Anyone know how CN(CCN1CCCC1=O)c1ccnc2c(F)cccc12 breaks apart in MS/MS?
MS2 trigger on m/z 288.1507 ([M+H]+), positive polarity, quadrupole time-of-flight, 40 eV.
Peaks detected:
No. | m/z | RelativeIntensity | Ion
----- | ----- | ----- | -----
1 | 189.0827 | 44 | C11H10FN2+
2 | 177.0831 | 57 | C10H10FN2+
3 | 162.0724 | 21 | 
4 | 112.0761 | 999 | C6H10NO+
5 | 84.0812 | 109 | C5H10N+
6 | 82.0657 | 21 | C5H8N+
7 | 69.0337 | 41 | C4H5O+
CCS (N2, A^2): 161.0
